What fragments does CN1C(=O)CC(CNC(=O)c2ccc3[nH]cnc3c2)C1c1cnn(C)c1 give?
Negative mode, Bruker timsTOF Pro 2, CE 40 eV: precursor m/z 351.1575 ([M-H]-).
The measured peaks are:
s (> 30 %) | 117.046 [C7H5N2-]	351.159 [C18H19N6O2-]
m (5–30 %) | 160.052 [C8H6N3O-]	172.051 [C9H6N3O-]
w (≤ 5 %) | 116.038 [C7H4N2-]	121.076 [C7H9N2-]	142.041 [C8H4N3-]	178.098 [C9H12N3O-]
